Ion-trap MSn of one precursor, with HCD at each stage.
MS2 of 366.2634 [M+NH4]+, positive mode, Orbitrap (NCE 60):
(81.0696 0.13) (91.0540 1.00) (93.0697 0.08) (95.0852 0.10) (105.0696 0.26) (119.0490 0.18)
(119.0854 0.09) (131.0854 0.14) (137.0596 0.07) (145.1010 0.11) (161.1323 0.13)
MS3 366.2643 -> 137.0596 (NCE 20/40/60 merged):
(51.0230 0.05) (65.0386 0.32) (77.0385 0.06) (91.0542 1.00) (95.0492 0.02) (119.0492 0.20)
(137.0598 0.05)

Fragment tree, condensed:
C21H36NO4+ -(C13H27NO2)-> C8H9O2+
1. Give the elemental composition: C21H32O4
2. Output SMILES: C=C(C(=O)O)C1CC(OC(=O)CC(C)CC)C2(C)CCCC(=C)C2C1
